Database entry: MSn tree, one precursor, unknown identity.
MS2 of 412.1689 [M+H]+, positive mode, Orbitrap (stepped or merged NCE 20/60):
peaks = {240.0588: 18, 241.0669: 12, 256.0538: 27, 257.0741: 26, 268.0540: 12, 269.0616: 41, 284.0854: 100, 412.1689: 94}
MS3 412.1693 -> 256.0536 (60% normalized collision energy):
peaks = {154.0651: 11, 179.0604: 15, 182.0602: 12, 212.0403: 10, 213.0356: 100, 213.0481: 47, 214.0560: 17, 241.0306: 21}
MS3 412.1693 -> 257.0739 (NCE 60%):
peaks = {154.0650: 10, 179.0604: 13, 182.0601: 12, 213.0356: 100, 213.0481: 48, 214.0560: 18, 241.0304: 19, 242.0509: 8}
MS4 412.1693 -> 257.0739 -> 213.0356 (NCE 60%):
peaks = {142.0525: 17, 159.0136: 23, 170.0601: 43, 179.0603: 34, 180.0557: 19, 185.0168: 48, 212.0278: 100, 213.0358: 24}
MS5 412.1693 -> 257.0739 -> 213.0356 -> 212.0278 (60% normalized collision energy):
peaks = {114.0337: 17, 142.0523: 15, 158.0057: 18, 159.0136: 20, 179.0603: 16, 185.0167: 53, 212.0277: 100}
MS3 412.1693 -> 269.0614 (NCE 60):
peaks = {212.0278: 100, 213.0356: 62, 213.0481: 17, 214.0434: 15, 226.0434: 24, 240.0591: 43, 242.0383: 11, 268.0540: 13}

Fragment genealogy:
C22H26N3O3S+ -(C9H16O2)-> C13H10N3OS+
C22H26N3O3S+ -(C8H13NO2)-> C14H13N2OS+ -(CH4N2)-> C13H9OS+ -(H)-> C13H8OS+
C22H26N3O3S+ -(C8H15O2)-> C14H11N3OS+
- Composition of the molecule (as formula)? C22H25N3O3S
- Elucidated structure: COc1ccc(-c2csc3ncnc(N4CCOCC5(CCOCC5)C4)c23)cc1
